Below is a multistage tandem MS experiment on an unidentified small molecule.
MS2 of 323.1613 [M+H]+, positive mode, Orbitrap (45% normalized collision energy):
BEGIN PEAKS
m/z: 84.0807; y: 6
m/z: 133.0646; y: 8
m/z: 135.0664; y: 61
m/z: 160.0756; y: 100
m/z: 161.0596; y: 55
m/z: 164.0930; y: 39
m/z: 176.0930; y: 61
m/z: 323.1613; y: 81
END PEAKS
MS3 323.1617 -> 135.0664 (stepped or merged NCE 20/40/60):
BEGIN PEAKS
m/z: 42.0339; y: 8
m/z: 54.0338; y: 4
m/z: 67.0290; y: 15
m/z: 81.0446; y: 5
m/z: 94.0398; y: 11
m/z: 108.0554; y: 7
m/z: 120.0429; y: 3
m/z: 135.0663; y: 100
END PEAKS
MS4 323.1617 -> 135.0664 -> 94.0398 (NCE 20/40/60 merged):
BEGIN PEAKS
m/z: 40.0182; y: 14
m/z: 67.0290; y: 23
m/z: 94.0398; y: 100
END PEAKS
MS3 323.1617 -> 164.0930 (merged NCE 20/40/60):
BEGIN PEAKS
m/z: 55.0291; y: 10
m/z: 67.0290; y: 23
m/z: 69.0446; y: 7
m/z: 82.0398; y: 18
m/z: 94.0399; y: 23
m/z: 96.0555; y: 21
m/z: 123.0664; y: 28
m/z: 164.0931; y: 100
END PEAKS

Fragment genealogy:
C17H19N6O+ -(C11H12N2O)-> C6H7N4+ -(C2H3N)-> C4H4N3+
C17H19N6O+ -(C10H9NO)-> C7H10N5+
FORMULA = C17H18N6O
SMILES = Cc1nnc2c(N3CC4CC(C3)c3cccc(=O)n3C4)nccn12
